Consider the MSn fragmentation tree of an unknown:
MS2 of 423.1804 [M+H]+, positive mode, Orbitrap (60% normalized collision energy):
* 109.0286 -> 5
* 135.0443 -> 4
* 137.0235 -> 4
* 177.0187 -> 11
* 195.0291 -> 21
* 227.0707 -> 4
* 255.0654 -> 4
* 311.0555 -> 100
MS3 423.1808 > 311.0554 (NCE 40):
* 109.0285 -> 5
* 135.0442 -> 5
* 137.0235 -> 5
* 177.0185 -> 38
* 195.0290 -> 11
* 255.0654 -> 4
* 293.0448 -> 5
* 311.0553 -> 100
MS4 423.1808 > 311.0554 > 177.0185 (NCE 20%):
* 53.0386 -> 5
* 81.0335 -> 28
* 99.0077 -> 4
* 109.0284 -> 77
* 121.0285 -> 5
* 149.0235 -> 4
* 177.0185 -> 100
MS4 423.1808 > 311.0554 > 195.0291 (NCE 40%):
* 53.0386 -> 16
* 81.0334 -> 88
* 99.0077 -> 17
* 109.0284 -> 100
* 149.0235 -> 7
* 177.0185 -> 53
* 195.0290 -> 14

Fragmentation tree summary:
C25H27O6+ -(C8H16)-> C17H11O6+
1. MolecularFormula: C25H26O6
2. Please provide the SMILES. CC(C)=CCc1c(O)c(CC=C(C)C)c2occ(-c3ccc(O)c(O)c3)c(=O)c2c1O
3. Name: 6,8-Diprenylorobol
